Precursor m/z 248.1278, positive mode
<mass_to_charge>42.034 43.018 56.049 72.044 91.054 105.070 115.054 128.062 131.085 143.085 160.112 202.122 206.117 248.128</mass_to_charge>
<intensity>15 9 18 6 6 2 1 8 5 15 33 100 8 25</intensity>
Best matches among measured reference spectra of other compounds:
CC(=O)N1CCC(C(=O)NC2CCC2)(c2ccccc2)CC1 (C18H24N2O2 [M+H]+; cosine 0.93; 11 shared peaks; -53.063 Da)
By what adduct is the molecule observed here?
[M+H]+
What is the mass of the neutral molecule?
247.1208
Which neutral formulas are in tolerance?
C14H17NO3 (-1.3 ppm), C9H18ClN5O (+2.2 ppm), C7H17N7OS (-4.1 ppm); 7 CHNOPSFCl formulas within 5 ppm
Provide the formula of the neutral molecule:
C14H17NO3
Identify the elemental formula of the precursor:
C14H18NO3+
Which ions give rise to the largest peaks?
206.117 C12H16NO2+; 202.122 C13H16NO+; 160.112 C11H14N+; 143.085 C11H11+; 128.062 C10H8+; 56.049 C3H6N+; 43.018 C2H3O+; 42.034 C2H4N+
Substructures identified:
carboxylic acid, amide, benzene ring, piperidine
Substance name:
1-acetyl-4-phenylpiperidine-4-carboxylic acid
What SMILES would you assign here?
CC(=O)N1CCC(C(=O)O)(c2ccccc2)CC1
Instrument:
Orbitrap ID-X
Collision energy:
merged NCE 20/30/60
